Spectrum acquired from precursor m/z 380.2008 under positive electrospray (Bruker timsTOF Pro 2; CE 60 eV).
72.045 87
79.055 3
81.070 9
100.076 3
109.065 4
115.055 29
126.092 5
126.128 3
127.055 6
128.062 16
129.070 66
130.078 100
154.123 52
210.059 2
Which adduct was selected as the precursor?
[M+H]+
Molecular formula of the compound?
C19H29N3O3S
Which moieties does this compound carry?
amide, secondary amine, sulfonamide, benzene ring
Deduced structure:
CN(C)C(=O)C1CCCC(NC2CCCc3ccc(S(N)(=O)=O)cc32)C1
